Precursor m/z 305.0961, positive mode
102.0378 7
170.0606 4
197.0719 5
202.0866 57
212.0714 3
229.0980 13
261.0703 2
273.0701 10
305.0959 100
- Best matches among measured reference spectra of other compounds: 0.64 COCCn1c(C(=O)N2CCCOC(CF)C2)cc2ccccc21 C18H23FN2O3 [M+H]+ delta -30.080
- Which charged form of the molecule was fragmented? [M+H]+
- Monoisotopic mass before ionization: 304.0882
- Possible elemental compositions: C15H16N2O3S (+2.2 ppm), C8H13FN8O2S (+7.2 ppm), C8H16F3N4O3P (-7.9 ppm), C15H13FN2O4 (+9.5 ppm); 59 CHNOPSFCl formulas within 10 ppm
- What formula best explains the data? C15H16N2O3S
- Structure, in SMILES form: COC(=O)c1cnc2ccccc2c1N1CCS(=O)CC1
- Instrument: Bruker timsTOF Pro 2
- CE: 20 eV
- CCS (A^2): 167.2
